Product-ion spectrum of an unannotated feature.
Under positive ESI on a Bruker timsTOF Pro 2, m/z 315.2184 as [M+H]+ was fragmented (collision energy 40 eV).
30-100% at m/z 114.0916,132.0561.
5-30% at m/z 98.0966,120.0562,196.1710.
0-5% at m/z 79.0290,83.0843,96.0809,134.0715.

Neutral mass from [M+H]+: 315.2184 - 1.0073 = 314.2111 Da.
13 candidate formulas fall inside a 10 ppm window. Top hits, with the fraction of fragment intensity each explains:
C18H26N4O +1.5 ppm, 100%
C16H31N2O2P -3.8 ppm, 100%
C17H31ClN2O -4.4 ppm, 99%
C11H23FN10 +6.4 ppm, 35%
Candidate C18H26N4O preferred (+1.5 ppm, RDBE 8); candidates such as C16H31N2O2P achieve the same coverage only with more heteroatom kinds.
Annotated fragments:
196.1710 C12H22NO+, loss of C6H5N3
132.0561 C7H6N3+, loss of C11H21NO
120.0562 C6H6N3+, loss of C12H21NO
114.0916 C6H12NO+, loss of C12H15N3
98.0966 C6H12N+, loss of C12H15N3O
Q: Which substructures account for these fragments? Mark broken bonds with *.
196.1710 *CN1CCC(OC2CCCCC2)CC1
132.0561 *Cc1cnc2cnccn12
120.0562 *c1cnc2cnccn12
114.0916 *CN1CCC(O*)CC1
Structure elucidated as c1cn2c(CN3CCC(OC4CCCCC4)CC3)cnc2cn1; its formula is C18H26N4O.
